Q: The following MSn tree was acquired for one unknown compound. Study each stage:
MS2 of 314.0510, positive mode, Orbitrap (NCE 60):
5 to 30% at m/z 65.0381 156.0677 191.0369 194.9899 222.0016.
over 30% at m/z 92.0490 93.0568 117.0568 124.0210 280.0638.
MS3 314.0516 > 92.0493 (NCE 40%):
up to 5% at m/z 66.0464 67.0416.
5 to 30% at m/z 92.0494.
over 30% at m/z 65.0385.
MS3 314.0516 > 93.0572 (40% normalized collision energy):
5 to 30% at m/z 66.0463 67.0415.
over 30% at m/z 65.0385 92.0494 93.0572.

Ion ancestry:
C16H13ClN3S+ -(C10H7ClN2S)-> C6H6N+
C16H13ClN3S+ -(C10H6ClN2S)-> C6H7N+
Precursor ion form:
[M+H]+
Which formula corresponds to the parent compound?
C16H12ClN3S
Annotation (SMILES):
c1cc(Cl)ccc1-c1ccc(SCc2cccnc2)nn1
